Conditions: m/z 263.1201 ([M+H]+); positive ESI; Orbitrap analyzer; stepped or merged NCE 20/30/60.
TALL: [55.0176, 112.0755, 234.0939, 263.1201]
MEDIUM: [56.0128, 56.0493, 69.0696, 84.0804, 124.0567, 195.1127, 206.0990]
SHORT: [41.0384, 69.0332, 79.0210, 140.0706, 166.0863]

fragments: 234.0939 C10H14F2NO3+; 206.0990 C9H14F2NO2+; 112.0755 C6H10NO+; 69.0696 C5H9+; 55.0176 C3H3O+
formula: C11H16F2N2O3
rdbe: 4
groups: amide; lactam
smiles: CC1(C(=O)N2CC(OC(F)F)C2)CCC(=O)NC1
